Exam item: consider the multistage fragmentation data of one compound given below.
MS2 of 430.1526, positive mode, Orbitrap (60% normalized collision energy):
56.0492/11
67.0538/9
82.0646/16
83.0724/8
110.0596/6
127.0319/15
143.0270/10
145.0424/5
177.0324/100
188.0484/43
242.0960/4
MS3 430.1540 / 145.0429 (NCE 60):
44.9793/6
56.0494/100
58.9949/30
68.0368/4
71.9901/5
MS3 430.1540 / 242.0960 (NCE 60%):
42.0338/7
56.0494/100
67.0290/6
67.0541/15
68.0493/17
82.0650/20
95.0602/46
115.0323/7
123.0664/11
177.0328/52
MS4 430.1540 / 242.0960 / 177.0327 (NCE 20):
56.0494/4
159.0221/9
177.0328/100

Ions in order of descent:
C20H24N5O4S+, minus C15H15N3O3 gives C5H9N2OS+
C20H24N5O4S+, minus C10H8N2O2 gives C10H16N3O2S+
Precursor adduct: [M+H]+
Which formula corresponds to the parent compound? C20H23N5O4S
Top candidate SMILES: c1(NC(=O)C2CCN(S(=O)(=O)c3cn(CC)cn3)CC2)cccc(-c2ccno2)c1
Best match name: 1-[(1-ETHYL-1H-IMIDAZOL-4-YL)SULFONYL]-N-[3-(1,2-OXAZOL-5-YL)PHENYL]PIPERIDINE-4-CARBOXAMIDE
